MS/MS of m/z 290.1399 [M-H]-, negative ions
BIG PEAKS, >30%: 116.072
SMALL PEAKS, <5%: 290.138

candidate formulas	C16H21NO4 (+0.4 ppm), C13H22FNO5 (-3.5 ppm), C14H26FNS2 (-6.5 ppm); 17 CHNOPSFCl formulas within 10 ppm
formula	C16H21NO4
smiles	CCN(C(=O)Cc1ccc2c(c1)CCCO2)C(C)C(=O)O
instrument	Bruker timsTOF Pro 2
collision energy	stepped 20/40/60 eV
ccs	173.8
